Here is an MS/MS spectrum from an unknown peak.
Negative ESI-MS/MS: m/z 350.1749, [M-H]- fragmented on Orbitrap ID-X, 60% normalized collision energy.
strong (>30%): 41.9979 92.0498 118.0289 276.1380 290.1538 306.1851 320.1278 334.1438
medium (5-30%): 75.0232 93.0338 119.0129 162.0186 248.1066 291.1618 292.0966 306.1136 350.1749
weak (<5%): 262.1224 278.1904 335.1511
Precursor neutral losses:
CO2 (carbon dioxide) to 306.1851
State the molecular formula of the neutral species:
C22H25NO3
Elucidated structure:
CC1(C)CCC(C)(C)c2cc(C(=O)Nc3ccc(C(=O)O)cc3)ccc21
